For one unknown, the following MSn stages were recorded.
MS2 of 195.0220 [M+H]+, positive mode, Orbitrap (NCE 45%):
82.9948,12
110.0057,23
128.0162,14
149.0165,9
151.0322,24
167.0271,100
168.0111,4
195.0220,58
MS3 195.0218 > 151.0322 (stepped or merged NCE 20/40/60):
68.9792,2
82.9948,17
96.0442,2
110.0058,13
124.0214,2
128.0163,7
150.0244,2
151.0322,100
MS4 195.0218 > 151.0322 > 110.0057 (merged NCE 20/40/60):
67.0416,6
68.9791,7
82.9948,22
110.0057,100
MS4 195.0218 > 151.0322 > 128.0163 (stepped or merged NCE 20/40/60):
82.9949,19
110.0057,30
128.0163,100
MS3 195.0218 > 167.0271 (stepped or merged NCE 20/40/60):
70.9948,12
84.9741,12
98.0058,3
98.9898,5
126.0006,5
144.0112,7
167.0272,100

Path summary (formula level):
C8H7N2O2S+ -(CO2)-> C7H7N2S+ -(C2H3N)-> C5H4NS+
C8H7N2O2S+ -(CO)-> C7H7N2OS+
Which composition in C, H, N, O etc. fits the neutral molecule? C8H6N2O2S
What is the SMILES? C(=O)(O)c1cnc2snc(C)c2c1
Compound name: 3-methyl-[1,2]thiazolo[5,4-b]pyridine-5-carboxylic acid
